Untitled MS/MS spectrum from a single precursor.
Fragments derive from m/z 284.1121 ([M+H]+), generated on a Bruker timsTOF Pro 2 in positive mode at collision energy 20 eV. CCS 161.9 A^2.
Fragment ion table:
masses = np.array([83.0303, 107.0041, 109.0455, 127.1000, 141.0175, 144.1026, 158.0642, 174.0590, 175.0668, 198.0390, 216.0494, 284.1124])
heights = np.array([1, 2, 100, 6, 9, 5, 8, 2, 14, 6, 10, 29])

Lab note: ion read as [M+H]+, so M = 284.1121 - 1.0073 = 283.1048 Da.
Tolerance 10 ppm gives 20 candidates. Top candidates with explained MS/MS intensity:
C12H12F3N5 +1.2 ppm, 78%
C14H18FNO2S +2.1 ppm, 99%
C7H15F2N7OS +7.6 ppm, 90%
Most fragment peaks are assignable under C14H18FNO2S, so it is kept (+2.1 ppm, RDBE 6).
Can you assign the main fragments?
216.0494 C9H11FNO2S+, loss of C5H8
198.0390 C9H9FNOS+, loss of C5H10O
175.0668 C7H13NO2S+, loss of C7H6F
141.0175 C7H6FS+, loss of C7H13NO2
127.1000 C7H13NO+, loss of C7H6FOS
109.0455 C7H6F+, loss of C7H13NO2S; fluorobenzyl
Pieces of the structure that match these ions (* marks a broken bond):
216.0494 *NC(=O)CS(=O)Cc1cccc(F)c1
175.0668 *S(=O)CC(=O)NC1CCCC1
127.1000 *CC(=O)NC1CCCC1
109.0455 *Cc1cccc(F)c1
Top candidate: N-cyclopentyl-2-[(3-fluorophenyl)methanesulfinyl]acetamide, C14H18FNO2S, SMILES O=C(CS(=O)Cc1cccc(F)c1)NC1CCCC1
